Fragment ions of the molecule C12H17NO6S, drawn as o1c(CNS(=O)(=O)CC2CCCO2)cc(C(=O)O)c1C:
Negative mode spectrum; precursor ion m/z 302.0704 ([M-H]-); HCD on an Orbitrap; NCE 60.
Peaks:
-----
164.038,55 <C5H10NO3S->
149.027,6 <C5H9O3S->
110.061,100 <C6H8NO->
108.045,3 <C6H6NO->
93.960,4
93.034,25 <C6H5O->
81.021,34
79.981,69 <H2NO2S->
78.973,64 <HNO2S->
64.970,16 <HO2S->
63.962,68 <O2S->
61.970,10 <NOS->
-----
